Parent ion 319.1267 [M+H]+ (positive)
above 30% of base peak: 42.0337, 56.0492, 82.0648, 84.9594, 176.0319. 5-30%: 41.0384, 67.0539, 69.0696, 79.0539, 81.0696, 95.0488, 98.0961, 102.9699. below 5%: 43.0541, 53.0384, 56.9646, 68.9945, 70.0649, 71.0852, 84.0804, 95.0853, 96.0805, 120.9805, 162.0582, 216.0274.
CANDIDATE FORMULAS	C14H17F3N2O3 (+0.9 ppm), C10H16F2N8S (+2.4 ppm), C9H21ClF2N6S (-3.4 ppm), C11H24ClFN2O3S (+4.4 ppm); 29 CHNOPSFCl formulas within 5 ppm
FORMULA	C14H17F3N2O3
SMILES	CC1(O)CCN(C(=O)Nc2ccc(OC(F)(F)F)cc2)CC1
INSTRUMENT	Orbitrap ID-X
COLLISION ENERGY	NCE 60%
